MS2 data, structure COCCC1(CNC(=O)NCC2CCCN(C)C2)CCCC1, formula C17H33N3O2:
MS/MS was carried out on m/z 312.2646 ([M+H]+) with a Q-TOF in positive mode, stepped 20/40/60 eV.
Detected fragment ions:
67.055 (2, C5H7+), 109.102 (4, C8H13+), 110.097 (9, C7H12N+), 112.113 (10, C7H14N+), 155.119 (100, C8H15N2O+), 158.155 (16, C9H20NO+), 312.265 (29, C17H34N3O2+)
CCS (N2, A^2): 179.0
